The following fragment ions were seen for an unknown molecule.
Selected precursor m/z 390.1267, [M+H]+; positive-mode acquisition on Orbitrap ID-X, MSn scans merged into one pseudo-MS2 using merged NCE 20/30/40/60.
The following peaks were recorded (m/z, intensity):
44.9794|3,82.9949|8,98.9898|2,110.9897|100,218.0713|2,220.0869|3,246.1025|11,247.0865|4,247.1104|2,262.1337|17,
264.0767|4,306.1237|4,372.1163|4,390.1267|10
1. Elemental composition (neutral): C22H19N3O2S
2. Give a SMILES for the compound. CC(C)c1ccc(NC(=O)c2cccs2)c(-c2nc3ccccc3[nH]c2=O)c1
